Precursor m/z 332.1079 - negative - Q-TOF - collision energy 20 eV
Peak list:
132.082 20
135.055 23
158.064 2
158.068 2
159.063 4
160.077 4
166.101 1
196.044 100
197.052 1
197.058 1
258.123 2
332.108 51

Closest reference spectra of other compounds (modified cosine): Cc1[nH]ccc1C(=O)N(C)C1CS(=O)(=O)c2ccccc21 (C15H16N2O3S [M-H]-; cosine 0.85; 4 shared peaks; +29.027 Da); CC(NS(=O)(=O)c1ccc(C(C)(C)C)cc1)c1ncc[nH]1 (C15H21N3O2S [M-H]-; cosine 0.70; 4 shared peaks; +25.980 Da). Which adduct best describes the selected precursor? [M-H]-. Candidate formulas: C16H19N3O3S (+1.4 ppm), C12H23F3NO2PS (+3.8 ppm), C11H19F4N3O2S (+5.3 ppm), C13H21Cl2N5O (+8.6 ppm); 66 CHNOPSFCl formulas within 10 ppm. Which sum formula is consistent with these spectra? C16H19N3O3S. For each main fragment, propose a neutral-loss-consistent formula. 196.044 C9H10NO2S-; 135.055 C7H7N2O-; 132.082 C9H10N-. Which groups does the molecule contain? amide; sulfone; benzene ring; pyrazole. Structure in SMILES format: Cc1n[nH]c(C)c1CC(=O)N(C)C1CS(=O)(=O)c2ccccc21.
